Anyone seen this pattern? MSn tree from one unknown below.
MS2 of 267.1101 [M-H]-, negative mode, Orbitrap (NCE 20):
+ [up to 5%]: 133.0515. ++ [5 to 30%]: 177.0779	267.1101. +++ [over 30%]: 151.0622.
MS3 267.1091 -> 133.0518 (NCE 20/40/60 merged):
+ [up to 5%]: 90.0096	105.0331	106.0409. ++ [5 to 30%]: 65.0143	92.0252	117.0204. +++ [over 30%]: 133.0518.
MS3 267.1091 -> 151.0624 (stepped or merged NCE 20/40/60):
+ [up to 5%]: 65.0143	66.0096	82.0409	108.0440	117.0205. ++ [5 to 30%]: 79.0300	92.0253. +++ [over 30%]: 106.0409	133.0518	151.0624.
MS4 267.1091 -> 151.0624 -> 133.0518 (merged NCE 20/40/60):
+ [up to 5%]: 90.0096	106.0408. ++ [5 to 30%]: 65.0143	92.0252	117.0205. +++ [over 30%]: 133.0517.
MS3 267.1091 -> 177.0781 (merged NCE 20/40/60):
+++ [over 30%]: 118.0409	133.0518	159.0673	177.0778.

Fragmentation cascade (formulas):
C11H15N4O4- -(C5H10O4)-> C6H5N4-
C11H15N4O4- -(C5H8O3)-> C6H7N4O- -(H2O)-> C6H5N4-
C11H15N4O4- -(C3H6O3)-> C8H9N4O-
1. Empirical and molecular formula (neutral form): C11H16N4O4
2. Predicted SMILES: C1(CO)OC(n2cnc3c2NC=NCC3O)CC1O
3. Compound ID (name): pentostatin
